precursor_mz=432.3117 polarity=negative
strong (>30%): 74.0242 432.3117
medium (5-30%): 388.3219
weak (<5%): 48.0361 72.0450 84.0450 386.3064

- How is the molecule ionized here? [M-H]-
- neutral_monoisotopic_mass: 433.3192
- Formula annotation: C26H43NO4
- Write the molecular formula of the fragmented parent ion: C26H42NO4-
- Diagnostic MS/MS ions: 74.0242 = glycinate
- Chemotaxonomic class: Lipids and lipid-like molecules / Steroids and steroid derivatives
- NP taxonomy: Terpenoids > Steroids > Cholane steroids
- Output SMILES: C12CCC(C(C)CCC(=O)NCC(=O)O)C1(C)CCC1C2CCC2CC(O)CCC21C
- So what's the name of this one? Glycolithocholic acid
- Producer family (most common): Hominidae
- Which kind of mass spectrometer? Orbitrap ID-X
- Which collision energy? NCE 20/60 merged
